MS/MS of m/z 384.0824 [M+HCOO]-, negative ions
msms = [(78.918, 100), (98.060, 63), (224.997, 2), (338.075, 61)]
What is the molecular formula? C16H22BrNO2
From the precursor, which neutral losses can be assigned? CH2O2 (formic acid from the adduct) to 338.075
Deduced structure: Cc1c(Br)cccc1CC(CO)CNC(=O)CC1CC1
Which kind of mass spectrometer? Bruker timsTOF Pro 2
Energy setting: 40 eV
Collision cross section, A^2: 199.5
